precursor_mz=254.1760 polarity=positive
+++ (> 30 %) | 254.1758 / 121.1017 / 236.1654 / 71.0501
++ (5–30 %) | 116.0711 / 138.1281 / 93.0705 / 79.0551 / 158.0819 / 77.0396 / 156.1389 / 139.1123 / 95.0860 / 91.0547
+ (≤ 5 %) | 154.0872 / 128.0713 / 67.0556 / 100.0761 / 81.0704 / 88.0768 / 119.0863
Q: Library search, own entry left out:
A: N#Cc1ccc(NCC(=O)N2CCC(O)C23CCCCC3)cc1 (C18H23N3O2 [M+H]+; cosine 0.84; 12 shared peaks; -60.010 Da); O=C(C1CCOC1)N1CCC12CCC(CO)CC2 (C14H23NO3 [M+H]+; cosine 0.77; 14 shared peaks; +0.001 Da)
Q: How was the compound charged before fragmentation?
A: [M+H]+
Q: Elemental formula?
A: C14H23NO3
Q: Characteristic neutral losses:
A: H2O (water) to 236.1654
Q: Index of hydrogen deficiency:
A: 4
Q: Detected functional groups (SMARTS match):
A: amide
Q: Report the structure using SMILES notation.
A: O=C(NCC1CC2CCCCC2O1)C1CCCO1
Q: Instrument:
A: Bruker timsTOF Pro 2
Q: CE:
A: stepped 20/40/60 eV
